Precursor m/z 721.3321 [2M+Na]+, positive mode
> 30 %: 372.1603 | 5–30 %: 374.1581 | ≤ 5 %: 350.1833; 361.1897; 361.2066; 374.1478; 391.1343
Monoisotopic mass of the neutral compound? 349.1712. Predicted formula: C19H27NO3S. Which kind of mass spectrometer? Bruker timsTOF Pro 2. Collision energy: 40 eV. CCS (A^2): 255.5.
